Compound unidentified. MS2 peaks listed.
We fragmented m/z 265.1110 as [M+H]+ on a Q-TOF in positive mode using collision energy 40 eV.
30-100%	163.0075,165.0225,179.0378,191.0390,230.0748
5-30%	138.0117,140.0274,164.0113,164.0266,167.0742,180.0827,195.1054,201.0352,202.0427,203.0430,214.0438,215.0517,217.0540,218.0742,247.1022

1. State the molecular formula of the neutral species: C14H17ClN2O
2. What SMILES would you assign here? CC(O)C1CCN(c2c(Cl)cccc2C#N)CC1
3. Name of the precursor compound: 3-chloro-2-[4-(1-hydroxyethyl)piperidin-1-yl]benzonitrile
